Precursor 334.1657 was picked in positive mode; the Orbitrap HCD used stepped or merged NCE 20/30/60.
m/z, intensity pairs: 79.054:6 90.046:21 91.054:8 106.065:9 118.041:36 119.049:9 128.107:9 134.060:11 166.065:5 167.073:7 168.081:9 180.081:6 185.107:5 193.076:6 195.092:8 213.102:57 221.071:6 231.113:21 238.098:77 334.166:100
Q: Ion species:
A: [M+H]+
Q: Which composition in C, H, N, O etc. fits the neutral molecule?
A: C19H19N5O
Q: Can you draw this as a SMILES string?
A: n1cccc(C=NNC(=O)c2cccc(Cn3nc(C)cc3C)c2)c1
